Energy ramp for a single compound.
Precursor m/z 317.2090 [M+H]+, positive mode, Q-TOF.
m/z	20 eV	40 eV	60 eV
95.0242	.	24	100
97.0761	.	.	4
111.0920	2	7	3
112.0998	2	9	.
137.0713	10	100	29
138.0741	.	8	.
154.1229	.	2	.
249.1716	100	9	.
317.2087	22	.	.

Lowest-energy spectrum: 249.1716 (C13H21N4O+) on top. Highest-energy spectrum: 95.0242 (C4H3N2O+) on top.
FORMULA	C16H24N6O
SMILES	n1cc[nH]c1C1CN(C(=O)c2cnn(CCC)c2)CCN1CC
